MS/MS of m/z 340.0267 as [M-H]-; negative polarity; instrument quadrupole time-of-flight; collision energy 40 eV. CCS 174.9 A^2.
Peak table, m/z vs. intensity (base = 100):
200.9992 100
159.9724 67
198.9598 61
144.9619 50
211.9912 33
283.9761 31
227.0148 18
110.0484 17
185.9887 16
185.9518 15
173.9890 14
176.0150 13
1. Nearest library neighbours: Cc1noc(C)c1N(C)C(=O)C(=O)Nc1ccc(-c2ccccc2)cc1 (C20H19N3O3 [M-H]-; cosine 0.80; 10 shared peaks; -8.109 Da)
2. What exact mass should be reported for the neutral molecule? 341.0334
3. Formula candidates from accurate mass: C14H13Cl2N3O3 (+1.7 ppm), C10H6ClF2N9O (-3.6 ppm), C18H9F2NO2S (+5.2 ppm), C9H19Cl2F2N3S2 (-7.6 ppm), C12H12Cl2F3N3O (+8.9 ppm); 113 CHNOPSFCl formulas within 10 ppm
4. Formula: C14H13Cl2N3O3
5. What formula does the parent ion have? C14H12Cl2N3O3-
6. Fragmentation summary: 200.9992 C8H7Cl2N2-, 198.9598 C8H3Cl2NO-, 185.9518 C7H2Cl2NO-, 159.9724 C6H4Cl2N-, 144.9619 C6H3Cl2-
7. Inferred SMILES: N(C)(C(=O)C(=O)Nc1ccc(Cl)c(Cl)c1)c1c(C)noc1C
